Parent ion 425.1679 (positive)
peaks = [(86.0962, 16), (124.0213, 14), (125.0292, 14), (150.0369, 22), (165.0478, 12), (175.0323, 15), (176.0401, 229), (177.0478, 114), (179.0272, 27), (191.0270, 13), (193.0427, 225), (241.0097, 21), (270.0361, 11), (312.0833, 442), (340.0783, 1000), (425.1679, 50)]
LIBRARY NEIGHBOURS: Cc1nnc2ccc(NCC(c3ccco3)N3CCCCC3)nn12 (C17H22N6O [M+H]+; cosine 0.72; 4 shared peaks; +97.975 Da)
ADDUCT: [M+H]+
NEUTRAL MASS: 424.1603
CANDIDATE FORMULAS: C14H31F2N2O6PS (-0.5 ppm), C19H28N4O3S2 (+0.8 ppm), C16H29N2O9P (-1.0 ppm), C12H25FN10O2S2 (+4.4 ppm); 98 CHNOPSFCl formulas within 5 ppm
FORMULA: C19H28N4O3S2
FRAGMENTS: 340.0783 C14H18N3O3S2+, 312.0833 C13H18N3O2S2+, 176.0401 C9H8N2S+
SMILES: CCCN(C)S(=O)(=O)c1cc(-c2nc(C)cs2)n(CC(=O)N2CCCCC2)c1
NAME: N-METHYL-5-(4-METHYL-1,3-THIAZOL-2-YL)-1-[2-OXO-2-(PIPERIDIN-1-YL)ETHYL]-N-PROPYL-1H-PYRROLE-3-SULFONAMIDE
INSTRUMENT: Orbitrap ID-X
COLLISION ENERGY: NCE 15/20/30/60 merged
